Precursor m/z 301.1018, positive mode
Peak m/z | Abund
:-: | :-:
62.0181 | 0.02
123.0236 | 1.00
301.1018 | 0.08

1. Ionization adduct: [M+H]+
2. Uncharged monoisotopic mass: 300.0944
3. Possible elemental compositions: C13H17FN2O3S (+0.4 ppm), C14H21O3PS (-1.3 ppm), C13H15ClF2N4 (-2.7 ppm), C14H10F2N6 (+3.4 ppm); 23 CHNOPSFCl formulas within 5 ppm
4. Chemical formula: C13H17FN2O3S
5. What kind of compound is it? Benzoic acids and derivatives
6. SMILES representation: CS(=O)(=O)N1CCCN(C(=O)c2ccccc2F)CC1
7. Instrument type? Orbitrap ID-X
8. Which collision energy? 30% (normalized)
